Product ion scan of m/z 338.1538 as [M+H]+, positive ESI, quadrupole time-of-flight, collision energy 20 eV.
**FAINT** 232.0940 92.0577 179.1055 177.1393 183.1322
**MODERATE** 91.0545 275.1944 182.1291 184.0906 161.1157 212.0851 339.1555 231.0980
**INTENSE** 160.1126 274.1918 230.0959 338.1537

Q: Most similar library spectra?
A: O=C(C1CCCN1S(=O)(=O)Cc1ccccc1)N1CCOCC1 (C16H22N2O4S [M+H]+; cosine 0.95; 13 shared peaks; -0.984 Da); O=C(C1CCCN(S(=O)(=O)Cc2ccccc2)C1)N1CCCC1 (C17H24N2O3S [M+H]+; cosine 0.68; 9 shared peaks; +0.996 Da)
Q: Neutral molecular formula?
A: C16H23N3O3S
Q: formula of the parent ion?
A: C16H24N3O3S+
Q: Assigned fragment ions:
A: 230.0959 C9H16N3O2S+, 182.1291 C9H16N3O+, 91.0545 C7H7+
Q: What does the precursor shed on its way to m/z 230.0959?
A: C7H8O
Q: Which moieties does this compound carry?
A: amide; secondary amine; sulfonamide; benzene ring; piperazine; pyrrolidine
Q: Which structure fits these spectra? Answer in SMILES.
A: O=C(C1CCCN1S(=O)(=O)Cc1ccccc1)N1CCNCC1
